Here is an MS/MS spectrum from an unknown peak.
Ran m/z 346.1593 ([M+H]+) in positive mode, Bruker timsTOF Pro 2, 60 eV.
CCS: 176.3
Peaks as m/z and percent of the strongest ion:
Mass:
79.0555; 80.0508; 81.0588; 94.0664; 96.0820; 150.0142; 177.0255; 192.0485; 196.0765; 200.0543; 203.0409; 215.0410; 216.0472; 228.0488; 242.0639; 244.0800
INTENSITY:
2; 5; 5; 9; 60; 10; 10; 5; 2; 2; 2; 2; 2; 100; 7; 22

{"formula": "C18H23N3O2S", "smiles": "CNC(=O)CN1CCC(c2nc(-c3ccccc3OC)cs2)CC1"}
